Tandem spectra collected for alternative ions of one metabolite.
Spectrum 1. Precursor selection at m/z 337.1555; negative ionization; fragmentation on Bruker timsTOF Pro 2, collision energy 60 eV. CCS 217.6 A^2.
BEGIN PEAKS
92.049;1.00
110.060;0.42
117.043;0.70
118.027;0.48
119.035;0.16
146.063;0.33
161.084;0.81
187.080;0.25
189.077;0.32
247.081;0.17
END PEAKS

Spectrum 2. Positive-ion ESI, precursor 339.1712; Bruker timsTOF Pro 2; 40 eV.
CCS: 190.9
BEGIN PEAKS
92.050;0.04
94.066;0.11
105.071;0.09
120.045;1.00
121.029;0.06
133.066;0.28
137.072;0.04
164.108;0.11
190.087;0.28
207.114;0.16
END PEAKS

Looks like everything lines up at 338.1628 from 337.1555 as [M-H]-; 338.1639 from 339.1712 as [M+H]+ neutral.
Deduce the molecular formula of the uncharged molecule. C20H22N2O3. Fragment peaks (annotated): from the [M-H]- precursor, 189.077 C11H11NO2-; 161.084 C10H11NO-; 119.035 C7H5NO-; 118.027 C7H4NO-; 92.049 C6H6N-. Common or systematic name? N-(2-hydroxy-2,3-dihydro-1H-inden-1-yl)-4-(2-methylpropanamido)benzamide. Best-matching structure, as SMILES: c1ccc2c(c1)CC(O)C2NC(=O)c1ccc(NC(=O)C(C)C)cc1.
